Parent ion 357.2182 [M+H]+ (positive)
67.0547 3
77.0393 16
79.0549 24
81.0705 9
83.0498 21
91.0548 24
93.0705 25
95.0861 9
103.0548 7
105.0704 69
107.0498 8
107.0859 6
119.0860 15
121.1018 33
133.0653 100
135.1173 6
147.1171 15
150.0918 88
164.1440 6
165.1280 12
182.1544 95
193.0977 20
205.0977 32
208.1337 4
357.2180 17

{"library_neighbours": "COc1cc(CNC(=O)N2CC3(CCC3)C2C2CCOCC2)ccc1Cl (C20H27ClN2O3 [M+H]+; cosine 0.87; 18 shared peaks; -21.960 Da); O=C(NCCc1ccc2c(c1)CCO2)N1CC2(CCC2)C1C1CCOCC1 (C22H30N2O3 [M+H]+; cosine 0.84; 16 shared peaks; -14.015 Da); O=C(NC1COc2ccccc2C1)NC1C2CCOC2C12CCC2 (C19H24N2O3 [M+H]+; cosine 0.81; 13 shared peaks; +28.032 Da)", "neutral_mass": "356.2100", "formula": "C21H28N2O3", "smiles": "O=C(NC1COc2ccccc2C1)N1CC2(CCC2)C1C1CCOCC1", "instrument": "Bruker timsTOF Pro 2", "collision_energy": "stepped 20/40/60 eV", "ccs": "188.0"}
